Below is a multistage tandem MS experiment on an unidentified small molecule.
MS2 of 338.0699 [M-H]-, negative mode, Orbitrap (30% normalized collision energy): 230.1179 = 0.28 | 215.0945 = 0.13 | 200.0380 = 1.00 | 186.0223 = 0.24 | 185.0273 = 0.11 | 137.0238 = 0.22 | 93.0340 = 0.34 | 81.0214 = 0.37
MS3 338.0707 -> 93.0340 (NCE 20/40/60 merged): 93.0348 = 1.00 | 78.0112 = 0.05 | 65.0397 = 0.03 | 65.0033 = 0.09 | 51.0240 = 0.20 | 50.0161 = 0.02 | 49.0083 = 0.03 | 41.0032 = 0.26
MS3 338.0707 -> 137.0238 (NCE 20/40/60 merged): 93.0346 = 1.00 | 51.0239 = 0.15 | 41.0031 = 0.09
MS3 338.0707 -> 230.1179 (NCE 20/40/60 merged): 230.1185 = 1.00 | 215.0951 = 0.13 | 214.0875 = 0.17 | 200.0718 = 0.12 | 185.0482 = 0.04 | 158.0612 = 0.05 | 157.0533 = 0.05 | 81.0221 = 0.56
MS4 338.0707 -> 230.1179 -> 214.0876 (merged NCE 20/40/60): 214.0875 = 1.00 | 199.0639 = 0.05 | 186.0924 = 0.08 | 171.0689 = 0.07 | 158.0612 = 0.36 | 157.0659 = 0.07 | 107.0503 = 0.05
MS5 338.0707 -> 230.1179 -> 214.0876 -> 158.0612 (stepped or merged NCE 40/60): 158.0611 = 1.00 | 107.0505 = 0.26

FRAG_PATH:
C15H16NO6S- -(C9H11NO5S)-> C6H5O-
C15H16NO6S- -(C8H11NO3S)-> C7H5O3-
1. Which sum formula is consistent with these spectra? C15H17NO6S
2. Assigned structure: COc1ccc(S(=O)(=O)NCc2cc(C(=O)O)c(C)o2)cc1C
